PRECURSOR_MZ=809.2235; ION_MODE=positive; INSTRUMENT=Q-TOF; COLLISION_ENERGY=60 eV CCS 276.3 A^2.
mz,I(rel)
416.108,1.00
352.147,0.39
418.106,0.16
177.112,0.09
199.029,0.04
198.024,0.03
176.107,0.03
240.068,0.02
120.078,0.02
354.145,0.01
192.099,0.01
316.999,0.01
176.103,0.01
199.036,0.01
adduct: [2M+Na]+
formula: C18H23N3O3S2
name: N-cyclohexyl-2-[(5-phenyl-1,3,4-thiadiazol-2-yl)methanesulfonyl]propanamide
smiles: CC(C(=O)NC1CCCCC1)S(=O)(=O)Cc1nnc(-c2ccccc2)s1
